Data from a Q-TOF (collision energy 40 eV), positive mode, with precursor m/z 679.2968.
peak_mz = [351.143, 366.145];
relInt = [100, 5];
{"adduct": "[2M+Na]+", "formula": "C17H20N4O3", "fragments": "351.143 C17H20N4NaO3+"}
